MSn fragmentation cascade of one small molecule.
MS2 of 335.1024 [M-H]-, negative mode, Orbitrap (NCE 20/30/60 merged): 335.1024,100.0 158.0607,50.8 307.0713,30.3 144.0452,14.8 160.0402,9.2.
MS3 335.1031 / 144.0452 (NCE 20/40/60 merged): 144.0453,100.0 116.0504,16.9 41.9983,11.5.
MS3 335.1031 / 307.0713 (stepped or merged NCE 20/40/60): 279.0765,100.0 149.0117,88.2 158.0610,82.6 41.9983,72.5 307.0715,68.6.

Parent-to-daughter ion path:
C19H15N2O4-, minus C10H9NO3 gives C9H6NO-
C19H15N2O4-, minus C2H4 gives C17H11N2O4-
Q: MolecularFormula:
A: C19H16N2O4
Q: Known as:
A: CeMMEC13
Q: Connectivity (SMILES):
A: Cn1c(=O)cc(C(=O)Nc2ccc3c(c2)OCCO3)c2ccccc21
